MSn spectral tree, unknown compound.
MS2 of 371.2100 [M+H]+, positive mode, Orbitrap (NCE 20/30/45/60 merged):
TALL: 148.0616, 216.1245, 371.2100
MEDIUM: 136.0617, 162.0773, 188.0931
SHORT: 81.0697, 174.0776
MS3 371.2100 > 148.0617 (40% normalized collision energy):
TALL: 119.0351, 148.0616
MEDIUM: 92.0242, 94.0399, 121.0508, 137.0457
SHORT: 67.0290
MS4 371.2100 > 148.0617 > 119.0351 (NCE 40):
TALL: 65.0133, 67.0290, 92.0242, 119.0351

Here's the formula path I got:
C18H24FN8+ -(C12H18FN3)-> C6H6N5+ -(CH3N)-> C5H3N4+
Q: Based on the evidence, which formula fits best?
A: C18H23FN8
Q: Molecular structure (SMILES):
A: CCc1ncnc(N(C)CC2CCN(c3ncnc4nc[nH]c34)CC2)c1F
Q: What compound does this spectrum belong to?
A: 6-ethyl-5-fluoro-N-methyl-N-{[1-(9H-purin-6-yl)piperidin-4-yl]methyl}pyrimidin-4-amine
